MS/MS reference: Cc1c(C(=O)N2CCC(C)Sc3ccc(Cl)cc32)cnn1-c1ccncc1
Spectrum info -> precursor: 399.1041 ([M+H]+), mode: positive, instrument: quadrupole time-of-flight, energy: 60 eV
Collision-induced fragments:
79.0424 62 C5H5N+
93.0453 9 C5H5N2+
105.0455 8
107.0611 10
118.0535 31
119.0588 29
120.0449 11
121.0404 27
130.0657 24
131.0625 25
145.0402 100
158.0713 24
159.0762 81 C9H9N3+
160.0837 9 C9H10N3+
169.9832 17
186.0666 33
188.0823 7
327.0474 9
